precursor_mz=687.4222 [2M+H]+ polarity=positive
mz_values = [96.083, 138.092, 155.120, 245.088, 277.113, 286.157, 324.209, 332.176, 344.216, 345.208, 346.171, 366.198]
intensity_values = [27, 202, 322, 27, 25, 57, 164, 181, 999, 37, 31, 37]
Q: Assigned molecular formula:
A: C17H27F2N3O2
Q: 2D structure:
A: CC(NC(=O)NC1CC(=O)N2CCCCC12)C1CCC(F)(F)CC1
Q: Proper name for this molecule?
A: 1-[1-(4,4-difluorocyclohexyl)ethyl]-3-(3-oxo-octahydroindolizin-1-yl)urea
Q: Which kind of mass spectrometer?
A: Bruker timsTOF Pro 2
Q: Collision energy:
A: 40 eV
Q: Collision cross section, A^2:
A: 249.6
